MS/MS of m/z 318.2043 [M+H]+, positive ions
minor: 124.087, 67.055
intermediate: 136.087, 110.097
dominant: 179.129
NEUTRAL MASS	317.1964
FORMULA	C15H23N7O
SMILES	Cc1cc(NC(=O)CN2CCCC(Cn3cncn3)C2)n(C)n1
INSTRUMENT	Bruker timsTOF Pro 2
COLLISION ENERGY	40 eV
CCS	178.2
